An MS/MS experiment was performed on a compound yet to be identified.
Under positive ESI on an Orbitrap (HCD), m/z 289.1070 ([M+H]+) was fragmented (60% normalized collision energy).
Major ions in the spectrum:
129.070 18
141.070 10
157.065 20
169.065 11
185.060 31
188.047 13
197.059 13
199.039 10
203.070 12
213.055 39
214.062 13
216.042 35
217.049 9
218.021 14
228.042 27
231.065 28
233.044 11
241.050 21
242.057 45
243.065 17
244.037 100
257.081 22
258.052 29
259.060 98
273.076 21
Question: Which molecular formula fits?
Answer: C16H16O5
Question: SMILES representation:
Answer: COc1c2c(c(OC)c3oc(=O)ccc13)OC(C)(C)C=C2
Question: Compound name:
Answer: Racemosin
